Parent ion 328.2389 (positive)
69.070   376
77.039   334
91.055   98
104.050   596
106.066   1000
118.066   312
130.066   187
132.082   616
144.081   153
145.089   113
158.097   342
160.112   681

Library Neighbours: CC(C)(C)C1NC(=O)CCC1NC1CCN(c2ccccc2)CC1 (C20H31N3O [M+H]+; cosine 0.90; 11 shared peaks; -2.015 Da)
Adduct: [M+H]+
Neutral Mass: 327.2311
Formula: C20H29N3O
Fragments: 160.112 C11H14N+; 158.097 C11H12N+; 132.082 C9H10N+; 118.066 C8H8N+; 106.066 C7H8N+; 104.050 C7H6N+; 77.039 C6H5+; 69.070 C5H9+
Smiles: CC(C1CC1)N(C(=O)NC1CCN(c2ccccc2)CC1)C1CC1
Instrument: Bruker timsTOF Pro 2
Collision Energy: 60 eV
Ccs: 181.8
